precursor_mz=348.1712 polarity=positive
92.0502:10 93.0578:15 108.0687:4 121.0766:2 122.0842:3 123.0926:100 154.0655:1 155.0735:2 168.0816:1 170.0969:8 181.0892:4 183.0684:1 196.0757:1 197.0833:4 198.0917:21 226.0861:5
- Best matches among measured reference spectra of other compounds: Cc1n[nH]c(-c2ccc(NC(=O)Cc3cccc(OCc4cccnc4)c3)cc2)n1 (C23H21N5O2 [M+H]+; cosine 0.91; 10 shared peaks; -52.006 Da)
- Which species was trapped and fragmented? [M+H]+
- Which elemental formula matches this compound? C21H21N3O2
- Which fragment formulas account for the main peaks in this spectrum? 198.0917 C13H12NO+, 170.0969 C12H12N+, 123.0926 C7H11N2+, 93.0578 C6H7N+, 92.0502 C6H6N+
- How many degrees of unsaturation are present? 13
- Give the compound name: N-methyl-N-(6-methylpyridin-2-yl)-2-{3-[(pyridin-3-yl)methoxy]phenyl}acetamide
- SMILES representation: Cc1cccc(N(C)C(=O)Cc2cccc(OCc3cccnc3)c2)n1
- MS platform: Bruker timsTOF Pro 2
- Which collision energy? 40 eV
- CCS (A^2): 174.2
